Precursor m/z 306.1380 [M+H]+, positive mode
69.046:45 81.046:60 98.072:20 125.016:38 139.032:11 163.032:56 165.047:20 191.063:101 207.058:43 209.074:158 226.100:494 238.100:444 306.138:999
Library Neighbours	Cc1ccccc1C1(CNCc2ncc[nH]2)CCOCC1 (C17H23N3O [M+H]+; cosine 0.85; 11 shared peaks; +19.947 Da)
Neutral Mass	305.1295
Formula	C16H20ClN3O
Diagnostic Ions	125.016 = chlorobenzyl
Name	{[4-(2-chlorophenyl)oxan-4-yl]methyl}[(1H-imidazol-2-yl)methyl]amine
Smiles	c1c[nH]c(CNCC2(c3ccccc3Cl)CCOCC2)n1
Instrument	Bruker timsTOF Pro 2
Collision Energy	20 eV
